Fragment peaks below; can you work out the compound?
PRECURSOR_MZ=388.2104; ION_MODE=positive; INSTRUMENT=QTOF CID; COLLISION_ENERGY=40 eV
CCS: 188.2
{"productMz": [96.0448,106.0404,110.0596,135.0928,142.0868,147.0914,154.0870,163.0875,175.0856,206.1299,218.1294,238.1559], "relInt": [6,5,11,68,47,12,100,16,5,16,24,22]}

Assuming [M+H]+, what neutral mass results? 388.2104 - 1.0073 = 387.2031 Da.
My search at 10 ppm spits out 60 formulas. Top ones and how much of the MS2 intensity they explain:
C15H26FN7O4 +0.2 ppm, 100%
C16H30N5O4P -1.1 ppm, 100%
C18H25N7O3 +3.2 ppm, 100%
C16H27F2N7S +3.8 ppm, 100%
C15H29N7O3S -5.5 ppm, 100%
Result: C18H25N7O3 (+3.2 ppm, RDBE 10). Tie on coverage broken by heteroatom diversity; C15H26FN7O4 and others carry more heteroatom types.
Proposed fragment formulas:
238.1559 C12H20N3O2+, loss of C6H6N4O
218.1294 C12H16N3O+, loss of C6H10N4O2
206.1299 C11H16N3O+, loss of C7H10N4O2
163.0875 C9H11N2O+, loss of C9H15N5O2
154.0870 C8H12NO2+, loss of C10H14N6O
142.0868 C7H12NO2+, loss of C11H14N6O
135.0928 C8H11N2+, loss of C10H15N5O3
Spectrum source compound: c1(C(N)=O)cncc(NCC2CC(=O)N(CCOC)C2c2cnn(C)c2C)n1, C18H25N7O3.
Record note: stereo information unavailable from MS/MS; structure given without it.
